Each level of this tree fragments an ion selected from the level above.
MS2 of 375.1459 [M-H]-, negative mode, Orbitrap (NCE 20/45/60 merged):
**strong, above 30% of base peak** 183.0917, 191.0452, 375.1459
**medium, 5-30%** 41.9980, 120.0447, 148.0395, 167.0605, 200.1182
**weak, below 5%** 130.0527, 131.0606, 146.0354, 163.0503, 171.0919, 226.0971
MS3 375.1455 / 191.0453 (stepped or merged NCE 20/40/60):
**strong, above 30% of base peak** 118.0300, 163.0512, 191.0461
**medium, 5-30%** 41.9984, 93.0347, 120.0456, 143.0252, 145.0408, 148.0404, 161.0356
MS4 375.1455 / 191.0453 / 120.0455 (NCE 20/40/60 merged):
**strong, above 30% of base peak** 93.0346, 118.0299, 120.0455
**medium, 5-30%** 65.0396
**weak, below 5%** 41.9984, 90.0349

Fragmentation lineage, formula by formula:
C21H19N4O3-, minus C12H12N2 gives C9H7N2O3-, minus C2HNO2 gives C7H6NO-
FORMULA: C21H20N4O3
SMILES: O=C1COc2ccc(C(=O)N3CCCCC3c3nc4ccccc4[nH]3)cc2N1
